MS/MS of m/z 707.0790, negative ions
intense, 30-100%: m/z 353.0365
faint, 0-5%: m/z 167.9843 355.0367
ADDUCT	[2M-H]-
NEUTRAL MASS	354.0441
FORMULA	C15H15ClN2O4S
SMILES	CCNS(=O)(=O)c1cccc(C(=O)Nc2cccc(Cl)c2O)c1
INSTRUMENT	Bruker timsTOF Pro 2
COLLISION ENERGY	40 eV
CCS	237.5
